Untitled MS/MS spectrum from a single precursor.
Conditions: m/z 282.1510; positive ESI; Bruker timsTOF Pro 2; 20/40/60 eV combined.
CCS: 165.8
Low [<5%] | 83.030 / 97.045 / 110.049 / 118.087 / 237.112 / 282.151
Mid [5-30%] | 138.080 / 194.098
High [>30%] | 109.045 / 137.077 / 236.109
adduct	[M+H]+
neutral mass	281.1427
fragments	236.109 C13H15FNO2+; 194.098 C11H13FNO+; 137.077 C9H10F+; 109.045 C7H6F+
neutral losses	C2H6O (ethanol) to 236.109; C4H8O2 (C4H8O2) to 194.098
formula	C15H20FNO3
groups	ester, amide, benzene ring, aryl fluoride
smiles	CCOC(=O)CCNC(=O)C(C)(C)c1cccc(F)c1
